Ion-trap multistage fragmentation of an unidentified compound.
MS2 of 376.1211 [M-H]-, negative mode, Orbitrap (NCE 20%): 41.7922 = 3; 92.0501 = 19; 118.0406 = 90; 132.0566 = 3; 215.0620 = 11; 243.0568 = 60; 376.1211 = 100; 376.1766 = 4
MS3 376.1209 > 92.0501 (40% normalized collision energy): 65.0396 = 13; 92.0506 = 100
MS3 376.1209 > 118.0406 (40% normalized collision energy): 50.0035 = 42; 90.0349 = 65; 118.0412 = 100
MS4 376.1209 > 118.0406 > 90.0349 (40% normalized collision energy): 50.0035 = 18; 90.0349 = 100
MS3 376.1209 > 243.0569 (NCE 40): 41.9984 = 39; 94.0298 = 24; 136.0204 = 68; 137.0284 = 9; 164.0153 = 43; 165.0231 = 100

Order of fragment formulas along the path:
C20H15FN5O2- -(C14H11FN2O2)-> C6H4N3- -(N2)-> C6H4N-
formula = C20H16FN5O2
smiles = O=C(Cn1nnc2ccccc21)NCc1ccc(Oc2cccnc2)c(F)c1
